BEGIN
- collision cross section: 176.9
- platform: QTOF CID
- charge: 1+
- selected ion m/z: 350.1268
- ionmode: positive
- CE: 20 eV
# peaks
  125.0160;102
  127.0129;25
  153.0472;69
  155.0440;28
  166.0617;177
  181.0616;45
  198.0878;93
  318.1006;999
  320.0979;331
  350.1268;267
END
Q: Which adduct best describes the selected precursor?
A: [M+H]+
Q: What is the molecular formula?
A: C17H20ClN3O3
Q: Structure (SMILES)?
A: COCCn1nc(C(=O)NC(C)Cc2cccc(Cl)c2)ccc1=O
